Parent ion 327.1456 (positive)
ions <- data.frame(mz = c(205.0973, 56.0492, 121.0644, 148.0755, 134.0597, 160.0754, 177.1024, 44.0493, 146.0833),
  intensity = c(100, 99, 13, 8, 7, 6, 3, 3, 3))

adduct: [M+H]+
candidate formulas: C17H18N4O3 (+1.3 ppm), C9H19F5N4O3 (+1.8 ppm), C14H19FN4O4 (-2.2 ppm); 22 CHNOPSFCl formulas within 5 ppm
formula: C17H18N4O3
rdbe: 11
groups: amide, methoxy, urea, benzene ring, pyridine
smiles: c1(NC(=O)CN2CCN(c3ccccc3OC)C2=O)cccnc1
instrument: Orbitrap ID-X
collision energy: 60% (normalized)
